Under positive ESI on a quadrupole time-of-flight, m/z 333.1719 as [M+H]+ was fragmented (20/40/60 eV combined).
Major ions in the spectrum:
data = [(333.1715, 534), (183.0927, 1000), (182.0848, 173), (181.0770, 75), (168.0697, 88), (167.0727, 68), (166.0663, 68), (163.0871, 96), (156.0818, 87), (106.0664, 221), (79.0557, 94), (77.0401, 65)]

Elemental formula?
C20H20N4O
Contained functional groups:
amide; benzene ring; pyridine; pyrazole
Structure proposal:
CCc1cccc(C(=O)N2CCc3c(cnn3-c3ccccc3)C2)n1
